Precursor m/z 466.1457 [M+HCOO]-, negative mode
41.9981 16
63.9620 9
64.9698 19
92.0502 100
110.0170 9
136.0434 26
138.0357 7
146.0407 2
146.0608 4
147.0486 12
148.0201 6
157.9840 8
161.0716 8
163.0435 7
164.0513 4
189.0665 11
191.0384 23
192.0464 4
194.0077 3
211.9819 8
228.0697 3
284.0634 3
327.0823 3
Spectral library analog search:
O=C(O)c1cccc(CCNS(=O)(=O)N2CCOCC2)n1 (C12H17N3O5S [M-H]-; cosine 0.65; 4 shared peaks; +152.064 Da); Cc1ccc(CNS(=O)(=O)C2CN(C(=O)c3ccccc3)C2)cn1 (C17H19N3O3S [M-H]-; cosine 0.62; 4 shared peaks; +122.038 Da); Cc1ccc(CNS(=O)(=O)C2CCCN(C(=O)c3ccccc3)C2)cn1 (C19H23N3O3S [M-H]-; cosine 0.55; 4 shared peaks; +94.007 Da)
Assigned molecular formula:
C20H24FN3O4S
What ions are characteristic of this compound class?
41.9981 = cyanate
Structure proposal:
C(C)N(CC)S(=O)(=O)c1cc(C(=O)NC(C)C(=O)Nc2ccccc2)ccc1F
Instrument:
Orbitrap ID-X
CE:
NCE 60%
